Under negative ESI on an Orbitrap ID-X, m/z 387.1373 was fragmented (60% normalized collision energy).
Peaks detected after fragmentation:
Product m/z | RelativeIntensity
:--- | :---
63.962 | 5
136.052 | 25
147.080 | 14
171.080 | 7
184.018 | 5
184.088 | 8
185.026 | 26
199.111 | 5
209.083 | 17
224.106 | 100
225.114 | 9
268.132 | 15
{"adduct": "[M-H]-", "neutral_mass": "388.1457", "formula": "C20H24N2O4S", "smiles": "COc1c(C)cc(S(=O)(=O)Nc2ccc(CC(=O)NC3CC3)cc2)cc1C"}
